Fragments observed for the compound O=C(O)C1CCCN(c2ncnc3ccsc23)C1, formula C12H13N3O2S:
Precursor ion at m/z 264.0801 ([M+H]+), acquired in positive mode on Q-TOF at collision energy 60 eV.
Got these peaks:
Peak m/z | I | annotation
----- | ----- | -----
108.998 | 11 | 
110.006 | 35 | 
124.010 | 16 | 
135.002 | 43 | C6H3N2S+
136.009 | 68 | C6H4N2S+
137.017 | 61 | C6H5N2S+
151.027 | 15 | 
152.028 | 9 | C6H6N3S+
163.032 | 10 | C8H7N2S+
164.028 | 100 | C7H6N3S+
176.027 | 9 | C8H6N3S+
Ion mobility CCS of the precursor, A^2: 152.3
